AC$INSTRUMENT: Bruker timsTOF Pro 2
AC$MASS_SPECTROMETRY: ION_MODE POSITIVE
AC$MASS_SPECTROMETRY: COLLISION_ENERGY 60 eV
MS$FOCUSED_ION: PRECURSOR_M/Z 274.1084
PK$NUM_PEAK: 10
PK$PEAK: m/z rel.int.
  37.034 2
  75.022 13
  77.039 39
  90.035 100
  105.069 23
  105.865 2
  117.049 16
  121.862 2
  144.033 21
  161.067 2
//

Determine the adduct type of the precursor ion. [M+H-NH3]+. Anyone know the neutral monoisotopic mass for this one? 290.1267. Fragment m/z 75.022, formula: C6H3+. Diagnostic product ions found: 77.039 = phenyl. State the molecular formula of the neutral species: C15H18N2O4. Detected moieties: amide; benzene ring; morpholine. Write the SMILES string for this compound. C1OCCN(C(=O)C2CCc3ccccc3O2)C1C(N)=O.
